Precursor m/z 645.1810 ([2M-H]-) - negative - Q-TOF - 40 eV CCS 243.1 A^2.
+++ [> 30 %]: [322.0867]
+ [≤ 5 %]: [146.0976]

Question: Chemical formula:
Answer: C14H17N3O4S
Question: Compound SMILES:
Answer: CCC(Cc1ccc(NS(=O)(=O)c2c[nH]cn2)cc1)C(=O)O
